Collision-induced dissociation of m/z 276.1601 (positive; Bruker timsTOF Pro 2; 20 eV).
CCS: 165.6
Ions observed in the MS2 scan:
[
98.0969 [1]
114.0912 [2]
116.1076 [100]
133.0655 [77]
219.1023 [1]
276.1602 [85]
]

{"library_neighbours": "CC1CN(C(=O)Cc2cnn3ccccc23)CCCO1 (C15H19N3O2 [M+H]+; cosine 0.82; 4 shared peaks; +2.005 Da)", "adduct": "[M+H]+", "candidate_formulas": "C9H21N7OS (0.0 ppm), C16H21NO3 (+2.5 ppm), C14H18FN5 (-6.5 ppm), C11H21F4NO2 (+7.2 ppm), C9H18FN7O2 (+8.1 ppm); 10 CHNOPSFCl formulas within 10 ppm", "formula": "C16H21NO3", "fragments": "133.0655 C9H9O+, 116.1076 C6H14NO+", "groups": "amide, benzene ring, morpholine", "smiles": "C1COc2ccc(CC(=O)N3CC(C)OCC3C)cc21", "name": "2-(2,3-dihydro-1-benzofuran-5-yl)-1-(2,5-dimethylmorpholin-4-yl)ethan-1-one"}
